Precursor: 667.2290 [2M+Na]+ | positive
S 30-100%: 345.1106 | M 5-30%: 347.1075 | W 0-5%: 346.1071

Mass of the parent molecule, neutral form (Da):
322.1212
Elemental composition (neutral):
C13H18N6O2S
From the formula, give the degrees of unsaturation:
8
Instrument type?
Bruker timsTOF Pro 2
CE:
stepped 20/40/60 eV
